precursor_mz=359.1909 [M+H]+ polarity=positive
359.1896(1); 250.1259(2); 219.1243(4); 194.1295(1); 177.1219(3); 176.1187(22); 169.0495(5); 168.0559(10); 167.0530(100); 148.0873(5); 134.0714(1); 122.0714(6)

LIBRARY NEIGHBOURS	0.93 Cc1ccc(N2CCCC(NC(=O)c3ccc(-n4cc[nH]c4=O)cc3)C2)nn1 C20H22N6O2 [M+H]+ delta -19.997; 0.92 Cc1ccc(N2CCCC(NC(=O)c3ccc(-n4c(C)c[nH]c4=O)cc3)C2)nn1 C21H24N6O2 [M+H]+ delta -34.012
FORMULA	C19H26N4OS
FRAGMENTS	176.1187 C10H14N3+; 167.0530 C9H11OS+; 122.0714 C6H8N3+
NAME	5-methyl-N-[1-(6-methylpyridazin-3-yl)piperidin-3-yl]-4-propylthiophene-2-carboxamide
SMILES	N(C(=O)c1cc(CCC)c(C)s1)C1CCCN(c2ccc(C)nn2)C1
INSTRUMENT	Bruker timsTOF Pro 2
COLLISION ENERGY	40 eV
CCS	192.3
